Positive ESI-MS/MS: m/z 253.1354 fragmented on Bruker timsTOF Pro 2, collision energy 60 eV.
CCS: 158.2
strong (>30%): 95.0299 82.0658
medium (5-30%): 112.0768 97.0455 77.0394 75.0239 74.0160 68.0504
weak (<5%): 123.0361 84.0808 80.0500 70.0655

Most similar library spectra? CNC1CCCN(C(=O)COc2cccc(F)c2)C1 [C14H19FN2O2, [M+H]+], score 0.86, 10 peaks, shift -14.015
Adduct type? [M+H]+
Candidate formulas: C15H21ClO (+0.1 ppm), C10H18F2N2O3 (-1.7 ppm), C13H17FN2O2 (+2.8 ppm), C6H14F2N8O (+9.0 ppm); 12 CHNOPSFCl formulas within 10 ppm
Molecular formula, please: C13H17FN2O2
Peak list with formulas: 112.0768 C6H10NO+, 97.0455 C6H6F+, 95.0299 C6H4F+, 84.0808 C5H10N+, 82.0658 C5H8N+, 80.0500 C5H6N+, 70.0655 C4H8N+, 68.0504 C4H6N+
Proposed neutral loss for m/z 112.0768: C7H8FNO
Write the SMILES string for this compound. NCC1CCN(C(=O)COc2ccc(F)cc2)C1
Molecule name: 1-[3-(aminomethyl)pyrrolidin-1-yl]-2-(4-fluorophenoxy)ethan-1-one
